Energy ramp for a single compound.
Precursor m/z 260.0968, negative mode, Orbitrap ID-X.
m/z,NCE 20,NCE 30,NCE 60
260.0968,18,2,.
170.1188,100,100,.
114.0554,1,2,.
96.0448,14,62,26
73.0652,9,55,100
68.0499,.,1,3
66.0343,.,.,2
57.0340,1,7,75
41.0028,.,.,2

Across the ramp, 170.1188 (C9H16NO2-) is the base peak at the low end and 73.0652 (C4H9O-) at the high end.
- Note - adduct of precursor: [M-H]-
- What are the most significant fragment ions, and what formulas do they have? 170.1188 C9H16NO2-; 96.0448 C5H6NO-; 73.0652 C4H9O-; 57.0340 C3H5O-
- Which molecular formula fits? C11H19NO4S
- Class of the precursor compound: Carboxylic acids and derivatives
- Structural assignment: CC(C)(C)OC(=O)N1CSC(C)(C)C1C(=O)O
